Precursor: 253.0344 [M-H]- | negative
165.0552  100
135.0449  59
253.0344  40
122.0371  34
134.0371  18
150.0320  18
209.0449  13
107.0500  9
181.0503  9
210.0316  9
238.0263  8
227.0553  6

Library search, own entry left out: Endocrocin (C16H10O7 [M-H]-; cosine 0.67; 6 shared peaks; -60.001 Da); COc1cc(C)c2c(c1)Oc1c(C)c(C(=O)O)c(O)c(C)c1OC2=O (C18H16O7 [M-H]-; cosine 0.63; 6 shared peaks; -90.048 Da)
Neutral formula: C11H10O7
Fragment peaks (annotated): 165.0552 C9H9O3-; 135.0449 C8H7O2-; 122.0371 C7H6O2-
What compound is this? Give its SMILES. COc1c(C)c(O)c(C(=O)O)c2c1C(=O)OC2O
Name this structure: (+/-)-strobide B
MS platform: Orbitrap ID-X
Energy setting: merged NCE 20/30/60
